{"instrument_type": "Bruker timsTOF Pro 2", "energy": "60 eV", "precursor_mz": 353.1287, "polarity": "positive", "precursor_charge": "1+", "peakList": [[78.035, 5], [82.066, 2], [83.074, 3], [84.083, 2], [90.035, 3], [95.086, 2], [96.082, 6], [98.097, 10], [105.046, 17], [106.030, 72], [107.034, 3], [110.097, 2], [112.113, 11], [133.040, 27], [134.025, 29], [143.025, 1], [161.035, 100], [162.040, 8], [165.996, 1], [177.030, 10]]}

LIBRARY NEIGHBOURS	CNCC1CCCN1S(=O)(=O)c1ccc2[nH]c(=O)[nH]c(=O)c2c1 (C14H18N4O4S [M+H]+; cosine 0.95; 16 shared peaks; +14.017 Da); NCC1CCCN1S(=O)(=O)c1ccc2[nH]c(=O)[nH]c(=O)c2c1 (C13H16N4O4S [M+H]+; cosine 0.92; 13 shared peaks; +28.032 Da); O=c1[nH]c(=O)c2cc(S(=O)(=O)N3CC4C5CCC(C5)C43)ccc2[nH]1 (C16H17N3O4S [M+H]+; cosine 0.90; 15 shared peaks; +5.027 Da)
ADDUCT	[M+H]+
NEUTRAL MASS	352.1205
CANDIDATE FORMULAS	C15H20N4O4S (+2.5 ppm), C10H24ClF2N4O3P (-8.1 ppm), C11H22ClN6O3P (+9.9 ppm); 89 CHNOPSFCl formulas within 10 ppm
FORMULA	C15H20N4O4S
FRAGMENTS	161.035 C8H5N2O2+; 133.040 C7H5N2O+; 112.113 C7H14N+; 98.097 C6H12N+; 96.082 C6H10N+
SMILES	CC1CCCN(S(=O)(=O)c2ccc3[nH]c(=O)[nH]c(=O)c3c2)C1CN
